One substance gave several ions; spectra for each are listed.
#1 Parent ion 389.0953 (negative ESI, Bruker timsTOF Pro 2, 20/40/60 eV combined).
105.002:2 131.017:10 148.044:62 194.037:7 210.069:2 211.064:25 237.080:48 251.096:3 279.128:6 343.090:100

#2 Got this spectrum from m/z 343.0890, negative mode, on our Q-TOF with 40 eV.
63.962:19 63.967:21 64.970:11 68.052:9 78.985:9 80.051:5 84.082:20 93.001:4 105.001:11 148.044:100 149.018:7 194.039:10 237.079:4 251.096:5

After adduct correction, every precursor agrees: 344.0971 from 389.0953 as [M+HCOO]-, 344.0963 from 343.0890 as [M-H]-.
formula	C15H21ClN2O3S
fragments	from the [M-H]- precursor, 148.044 C5H10NO2S-, 105.001 C3H5O2S-, 84.082 C5H10N-, 64.970 HO2S-, 63.962 O2S-
smiles	CC1CS(=O)(=O)CCN1C(=O)NCCCc1cccc(Cl)c1
